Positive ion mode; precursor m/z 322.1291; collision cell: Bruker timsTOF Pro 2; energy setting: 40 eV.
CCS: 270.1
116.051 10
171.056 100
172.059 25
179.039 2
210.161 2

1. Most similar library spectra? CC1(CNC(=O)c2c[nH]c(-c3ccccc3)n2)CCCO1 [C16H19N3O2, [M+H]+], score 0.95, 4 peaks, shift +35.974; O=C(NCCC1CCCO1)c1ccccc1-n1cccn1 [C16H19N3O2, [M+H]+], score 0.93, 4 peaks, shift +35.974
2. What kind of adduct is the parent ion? [M+H]+
3. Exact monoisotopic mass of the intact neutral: 321.1226
4. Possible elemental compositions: C17H15N5O2 (-2.3 ppm), C9H22ClF2N5OS (+5.2 ppm), C9H16FN7O5 (+6.6 ppm), C11H23Cl2F2N3O (+10.0 ppm); 44 CHNOPSFCl formulas within 10 ppm
5. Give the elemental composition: C17H15N5O2
6. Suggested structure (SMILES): NC(=O)Nc1ccc(NC(=O)c2ccn(-c3ccccc3)n2)cc1
